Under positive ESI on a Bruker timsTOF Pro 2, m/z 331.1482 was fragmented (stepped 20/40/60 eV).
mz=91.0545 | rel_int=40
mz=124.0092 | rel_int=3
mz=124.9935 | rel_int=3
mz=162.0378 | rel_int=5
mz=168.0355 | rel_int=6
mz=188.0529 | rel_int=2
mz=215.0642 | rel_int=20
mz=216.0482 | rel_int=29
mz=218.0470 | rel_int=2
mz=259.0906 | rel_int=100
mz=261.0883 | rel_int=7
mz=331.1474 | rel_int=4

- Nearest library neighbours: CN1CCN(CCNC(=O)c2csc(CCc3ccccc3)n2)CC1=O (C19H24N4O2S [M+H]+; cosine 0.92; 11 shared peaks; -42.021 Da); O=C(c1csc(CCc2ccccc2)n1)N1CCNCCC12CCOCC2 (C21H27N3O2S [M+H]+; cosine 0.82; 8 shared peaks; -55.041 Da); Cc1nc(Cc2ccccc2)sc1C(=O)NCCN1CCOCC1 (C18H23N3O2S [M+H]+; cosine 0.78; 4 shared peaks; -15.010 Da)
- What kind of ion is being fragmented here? [M+H]+
- Which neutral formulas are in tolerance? C16H16F2N6 (+1.4 ppm), C18H22N2O2S (+2.2 ppm), C15H21ClF2N4 (-4.1 ppm), C23H22S (-10.0 ppm); 59 CHNOPSFCl formulas within 10 ppm
- Determine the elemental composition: C18H22N2O2S
- Key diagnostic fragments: 91.0545 = benzyl/tropylium
- Structure, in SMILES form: CC1(C)COCCN1C(=O)c1csc(CCc2ccccc2)n1
- What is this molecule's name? 3,3-dimethyl-4-[2-(2-phenylethyl)-1,3-thiazole-4-carbonyl]morpholine
